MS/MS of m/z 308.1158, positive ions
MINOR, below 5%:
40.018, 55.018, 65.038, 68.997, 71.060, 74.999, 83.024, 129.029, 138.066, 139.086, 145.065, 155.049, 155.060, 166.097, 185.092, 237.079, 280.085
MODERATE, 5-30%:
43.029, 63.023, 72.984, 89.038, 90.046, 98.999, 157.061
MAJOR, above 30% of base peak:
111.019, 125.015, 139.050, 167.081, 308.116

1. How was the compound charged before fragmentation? [M+H]+
2. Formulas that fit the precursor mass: C15H18ClN3O2 (-0.8 ppm), C9H19F2NO8 (+2.1 ppm), C11H16F3N5S (+2.2 ppm); 19 CHNOPSFCl formulas within 5 ppm
3. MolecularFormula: C15H18ClN3O2
4. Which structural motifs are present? amide, benzene ring, pyrazole, aryl chloride
5. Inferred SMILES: c1(CNC(=O)c2cn(CC)nc2OCC)ccc(Cl)cc1
6. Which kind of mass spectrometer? Orbitrap ID-X, MSn scans merged into one pseudo-MS2
7. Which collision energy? stepped or merged NCE 20/30/40/60
